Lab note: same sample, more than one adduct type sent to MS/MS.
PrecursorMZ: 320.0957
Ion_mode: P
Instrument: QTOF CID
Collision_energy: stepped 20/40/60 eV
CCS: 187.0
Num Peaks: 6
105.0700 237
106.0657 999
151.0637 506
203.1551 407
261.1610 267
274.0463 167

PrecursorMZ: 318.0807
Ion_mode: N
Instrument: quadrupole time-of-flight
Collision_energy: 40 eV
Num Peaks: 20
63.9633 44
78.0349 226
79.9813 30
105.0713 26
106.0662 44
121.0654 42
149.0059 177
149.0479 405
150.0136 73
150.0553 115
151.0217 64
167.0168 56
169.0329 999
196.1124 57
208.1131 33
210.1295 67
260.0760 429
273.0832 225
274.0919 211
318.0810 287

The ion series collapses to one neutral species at 319.0884 from 320.0957 as [M+H]+; 319.0880 from 318.0807 as [M-H]-.
Assigned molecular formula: C16H17NO4S
Fragment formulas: from the [M-H]- precursor, 274.0919 C15H16NO2S-; 273.0832 C15H15NO2S-; 260.0760 C14H14NO2S-; 169.0329 C8H9O2S-; 149.0479 C8H7NO2-
Annotated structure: c1ccc(S(=O)(=O)Nc2ccc(CC(=O)O)cc2)c(CC)c1
